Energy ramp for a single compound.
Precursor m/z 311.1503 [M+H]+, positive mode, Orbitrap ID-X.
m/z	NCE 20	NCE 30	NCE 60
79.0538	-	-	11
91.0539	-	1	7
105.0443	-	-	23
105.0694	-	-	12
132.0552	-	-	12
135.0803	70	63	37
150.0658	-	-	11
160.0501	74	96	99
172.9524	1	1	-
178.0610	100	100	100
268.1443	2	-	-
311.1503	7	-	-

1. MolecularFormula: C17H18N4O2
2. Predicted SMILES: COc1cc(C)cc(CNC(=O)c2cnn3ccc(C)nc23)c1
